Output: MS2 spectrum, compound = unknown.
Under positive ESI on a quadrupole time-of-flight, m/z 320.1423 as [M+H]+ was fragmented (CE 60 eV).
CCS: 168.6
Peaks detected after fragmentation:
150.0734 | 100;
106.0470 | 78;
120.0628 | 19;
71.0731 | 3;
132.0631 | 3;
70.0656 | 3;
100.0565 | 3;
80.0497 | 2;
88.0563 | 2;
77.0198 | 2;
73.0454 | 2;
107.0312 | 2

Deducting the [M+H]+ adduct from the precursor gives 320.1423 - 1.0073 = 319.1350 Da.
Taking C13H19F2N3O4 from the 43 candidates at 10 ppm (+2.1 ppm error, RDBE 5).
How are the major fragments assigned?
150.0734 C6H10F2NO+, loss of C7H10N2O3
120.0628 C5H8F2N+, loss of C8H12N2O4
106.0470 C4H6F2N+, loss of C9H14N2O4
71.0731 C4H9N+, loss of C9H11F2N2O4
Which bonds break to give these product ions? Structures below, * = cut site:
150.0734 *CN1CCOCC(F)(F)C1
Record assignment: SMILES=COC1(c2nnc(CN3CCOCC(F)(F)C3)o2)CCOC1; formula=C13H19F2N3O4
